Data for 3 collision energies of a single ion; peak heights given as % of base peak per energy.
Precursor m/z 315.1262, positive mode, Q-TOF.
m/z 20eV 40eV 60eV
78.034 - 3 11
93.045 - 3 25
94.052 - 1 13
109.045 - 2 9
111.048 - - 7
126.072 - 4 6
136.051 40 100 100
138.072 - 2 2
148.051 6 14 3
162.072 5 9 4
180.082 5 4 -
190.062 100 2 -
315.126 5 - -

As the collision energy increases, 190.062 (C9H8N3O2+) gives way to 136.051 (C6H6N3O+) as the dominant ion.
ADDUCT: [M+H]+
FORMULA: C16H15FN4O2
SMILES: c1(NC(=O)CCn2nc3ccccn3c2=O)ccc(C)c(F)c1
